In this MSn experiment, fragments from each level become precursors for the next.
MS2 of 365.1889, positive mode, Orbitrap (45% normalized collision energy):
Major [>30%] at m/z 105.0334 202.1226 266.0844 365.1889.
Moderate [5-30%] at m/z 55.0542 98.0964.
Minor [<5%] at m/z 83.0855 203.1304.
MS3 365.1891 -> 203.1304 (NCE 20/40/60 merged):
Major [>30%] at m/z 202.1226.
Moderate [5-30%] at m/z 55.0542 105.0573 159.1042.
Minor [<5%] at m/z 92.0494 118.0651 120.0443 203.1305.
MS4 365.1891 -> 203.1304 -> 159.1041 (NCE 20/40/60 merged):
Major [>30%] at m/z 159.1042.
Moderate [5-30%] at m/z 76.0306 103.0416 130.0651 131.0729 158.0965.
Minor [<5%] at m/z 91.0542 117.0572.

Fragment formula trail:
C19H29N2O3S+ -(C6H12NO2S)-> C13H17NO+ -(C2H4O)-> C11H13N+
ADDUCT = [M+H]+
FORMULA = C19H28N2O3S
CLASS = Benzenoids > Benzene and substituted derivatives > Benzoyl derivatives
SMILES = CC1CCCCN1C(=O)c1ccc(S(=O)(=O)N2CCCCC2C)cc1
NAME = [4-(2-Methyl-piperidine-1-sulfonyl)-phenyl]-(2-methyl-piperidin-1-yl)-methanone
